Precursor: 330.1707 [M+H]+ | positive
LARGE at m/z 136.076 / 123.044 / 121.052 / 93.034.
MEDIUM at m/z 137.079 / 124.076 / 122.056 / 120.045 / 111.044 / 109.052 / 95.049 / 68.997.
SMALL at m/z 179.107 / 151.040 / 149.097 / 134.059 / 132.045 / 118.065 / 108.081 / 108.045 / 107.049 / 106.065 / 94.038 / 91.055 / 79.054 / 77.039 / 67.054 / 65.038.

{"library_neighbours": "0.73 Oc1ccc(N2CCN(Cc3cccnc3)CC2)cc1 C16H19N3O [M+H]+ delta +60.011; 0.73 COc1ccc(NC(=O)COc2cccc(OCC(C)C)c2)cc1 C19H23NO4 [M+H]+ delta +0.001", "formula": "C19H23NO4", "smiles": "COc1ccccc1NC(=O)COc1cccc(OCC(C)C)c1", "instrument": "Bruker timsTOF Pro 2", "collision_energy": "40 eV", "ccs": "187.2"}
